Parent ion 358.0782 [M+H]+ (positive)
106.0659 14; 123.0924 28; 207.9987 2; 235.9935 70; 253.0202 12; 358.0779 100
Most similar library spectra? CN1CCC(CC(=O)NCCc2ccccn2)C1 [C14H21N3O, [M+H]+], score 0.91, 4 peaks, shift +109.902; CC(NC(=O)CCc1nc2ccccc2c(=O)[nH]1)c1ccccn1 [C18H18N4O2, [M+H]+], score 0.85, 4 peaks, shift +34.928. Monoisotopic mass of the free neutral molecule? 357.0703. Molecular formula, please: C18H16ClN3OS. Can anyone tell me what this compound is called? 2-[2-(2-chlorophenyl)-1,3-thiazol-4-yl]-N-[2-(pyridin-2-yl)ethyl]acetamide. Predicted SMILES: O=C(Cc1csc(-c2ccccc2Cl)n1)NCCc1ccccn1. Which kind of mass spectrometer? Bruker timsTOF Pro 2. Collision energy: 20 eV. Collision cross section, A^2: 181.1.
